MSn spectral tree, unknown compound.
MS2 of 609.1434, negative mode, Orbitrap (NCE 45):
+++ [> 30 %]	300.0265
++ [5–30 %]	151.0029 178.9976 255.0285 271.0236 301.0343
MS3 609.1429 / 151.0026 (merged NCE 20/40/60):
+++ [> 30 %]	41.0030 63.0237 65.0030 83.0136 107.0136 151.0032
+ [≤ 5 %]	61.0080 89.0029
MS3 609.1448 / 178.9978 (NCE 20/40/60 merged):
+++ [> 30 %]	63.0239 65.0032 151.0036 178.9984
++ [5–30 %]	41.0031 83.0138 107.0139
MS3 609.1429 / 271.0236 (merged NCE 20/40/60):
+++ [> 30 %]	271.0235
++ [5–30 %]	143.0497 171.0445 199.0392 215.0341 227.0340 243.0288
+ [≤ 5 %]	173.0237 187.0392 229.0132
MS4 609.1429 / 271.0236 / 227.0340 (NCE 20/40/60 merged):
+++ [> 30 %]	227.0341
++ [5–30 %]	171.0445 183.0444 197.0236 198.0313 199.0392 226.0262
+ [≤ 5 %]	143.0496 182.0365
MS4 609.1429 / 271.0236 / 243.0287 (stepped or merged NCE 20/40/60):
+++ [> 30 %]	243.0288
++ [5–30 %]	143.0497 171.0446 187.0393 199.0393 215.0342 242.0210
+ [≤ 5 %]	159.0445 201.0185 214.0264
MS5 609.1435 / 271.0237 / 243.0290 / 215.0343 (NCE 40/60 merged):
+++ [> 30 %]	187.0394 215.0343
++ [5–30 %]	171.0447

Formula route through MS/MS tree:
C27H29O16-, minus C13H22O10 gives C14H7O6-, minus CO2 gives C13H7O4-
C27H29O16-, minus C13H22O10 gives C14H7O6-, minus CO gives C13H7O5-, minus CO gives C12H7O4-
adduct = [M-H]-
formula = C27H30O16
np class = Shikimates and Phenylpropanoids > Flavonoids
name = RUTIN
smiles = CC1OC(OCC2OC(Oc3c(-c4ccc(O)c(O)c4)oc4cc(O)cc(O)c4c3=O)C(O)C(O)C2O)C(O)C(O)C1O
